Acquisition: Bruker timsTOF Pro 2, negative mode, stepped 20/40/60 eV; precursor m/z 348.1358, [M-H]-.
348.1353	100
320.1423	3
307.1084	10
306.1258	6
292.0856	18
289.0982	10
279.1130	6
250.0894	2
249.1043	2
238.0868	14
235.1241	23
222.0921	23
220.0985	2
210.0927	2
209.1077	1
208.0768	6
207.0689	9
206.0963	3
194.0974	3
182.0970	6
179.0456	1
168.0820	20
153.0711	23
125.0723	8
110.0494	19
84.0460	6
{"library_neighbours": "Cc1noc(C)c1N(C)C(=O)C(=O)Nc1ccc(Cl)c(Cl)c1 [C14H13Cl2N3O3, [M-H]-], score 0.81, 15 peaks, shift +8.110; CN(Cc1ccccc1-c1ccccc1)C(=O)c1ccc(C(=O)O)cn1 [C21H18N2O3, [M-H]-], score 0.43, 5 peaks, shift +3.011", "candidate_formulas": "C20H19N3O3 (+1.2 ppm), C15H20ClN7O (+3.7 ppm), C10H26ClFN5O3P (-4.3 ppm); 64 CHNOPSFCl formulas within 10 ppm", "formula": "C20H19N3O3", "smiles": "Cc1noc(C)c1N(C)C(=O)C(=O)Nc1ccc(-c2ccccc2)cc1"}
